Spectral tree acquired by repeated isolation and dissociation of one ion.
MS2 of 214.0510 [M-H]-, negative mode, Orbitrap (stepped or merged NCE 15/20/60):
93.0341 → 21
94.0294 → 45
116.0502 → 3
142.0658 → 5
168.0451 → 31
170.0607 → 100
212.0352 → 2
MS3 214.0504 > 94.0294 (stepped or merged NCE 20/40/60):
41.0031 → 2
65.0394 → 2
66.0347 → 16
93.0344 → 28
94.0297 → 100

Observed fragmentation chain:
C12H8NO3- -(C7H4O2)-> C5H4NO-
FORMULA: C12H9NO3
SMILES: O=C(O)c1ccncc1Oc1ccccc1
